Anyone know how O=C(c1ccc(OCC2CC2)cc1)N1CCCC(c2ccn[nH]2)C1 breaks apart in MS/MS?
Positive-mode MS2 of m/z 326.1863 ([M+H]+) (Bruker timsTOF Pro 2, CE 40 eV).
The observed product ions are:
93.0339 (5), 121.0291 (100), 175.0761 (8)
CCS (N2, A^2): 184.2
